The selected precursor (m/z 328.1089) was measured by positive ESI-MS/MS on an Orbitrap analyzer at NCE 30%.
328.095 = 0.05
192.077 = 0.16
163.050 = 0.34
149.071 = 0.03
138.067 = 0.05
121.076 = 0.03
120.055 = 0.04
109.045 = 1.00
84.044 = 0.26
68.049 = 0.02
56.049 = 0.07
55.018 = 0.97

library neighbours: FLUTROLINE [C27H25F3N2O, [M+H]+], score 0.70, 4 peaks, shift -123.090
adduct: [M+H]+
candidate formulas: C10H22N3O5PS (-0.5 ppm), C17H14FN3O3 (-0.9 ppm), C9H16ClF2N7O2 (-1.8 ppm); 31 CHNOPSFCl formulas within 5 ppm
formula: C17H14FN3O3
diagnostic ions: 109.045 = fluorobenzyl
smiles: O=C(Cc1ccc(F)cc1)N1CC(c2nc(-c3ccco3)no2)C1
